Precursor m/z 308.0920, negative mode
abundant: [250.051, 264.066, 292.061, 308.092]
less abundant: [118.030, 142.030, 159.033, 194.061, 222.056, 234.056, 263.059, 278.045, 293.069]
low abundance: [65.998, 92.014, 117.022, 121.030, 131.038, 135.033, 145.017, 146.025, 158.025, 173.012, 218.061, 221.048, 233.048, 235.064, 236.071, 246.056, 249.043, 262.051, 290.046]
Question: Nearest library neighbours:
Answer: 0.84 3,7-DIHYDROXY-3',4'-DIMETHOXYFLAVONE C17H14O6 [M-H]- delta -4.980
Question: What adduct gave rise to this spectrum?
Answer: [M-H]-
Question: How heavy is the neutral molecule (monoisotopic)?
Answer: 309.1001
Question: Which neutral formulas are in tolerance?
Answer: C11H12FN7O3 (+2.3 ppm), C18H15NO4 (-2.7 ppm), C7H16F4N5O2P (+4.9 ppm); 26 CHNOPSFCl formulas within 5 ppm
Question: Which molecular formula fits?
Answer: C18H15NO4
Question: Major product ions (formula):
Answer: 292.061 C17H10NO4-, 264.066 C16H10NO3-, 250.051 C15H8NO3-
Question: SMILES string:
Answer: c1(C(=O)c2c[nH]c3cc(OC)c(OC)cc3c2=O)ccccc1
Question: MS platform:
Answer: Orbitrap ID-X, MSn scans merged into one pseudo-MS2
Question: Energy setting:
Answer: stepped or merged NCE 20/40/45/60
